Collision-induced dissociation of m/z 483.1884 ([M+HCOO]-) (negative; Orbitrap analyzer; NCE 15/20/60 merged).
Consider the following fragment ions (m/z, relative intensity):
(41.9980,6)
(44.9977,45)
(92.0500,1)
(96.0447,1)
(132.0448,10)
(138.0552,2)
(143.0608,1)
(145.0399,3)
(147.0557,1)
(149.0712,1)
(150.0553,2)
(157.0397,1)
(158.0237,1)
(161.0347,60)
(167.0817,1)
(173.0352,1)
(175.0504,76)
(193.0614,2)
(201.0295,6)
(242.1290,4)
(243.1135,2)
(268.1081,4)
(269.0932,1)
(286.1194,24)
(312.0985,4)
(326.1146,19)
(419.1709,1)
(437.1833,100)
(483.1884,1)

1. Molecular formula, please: C23H26N4O5
2. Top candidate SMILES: O=C(CCn1c(=O)c2ccccc2n(CC(=O)NC2CCCC2)c1=O)NCc1ccco1
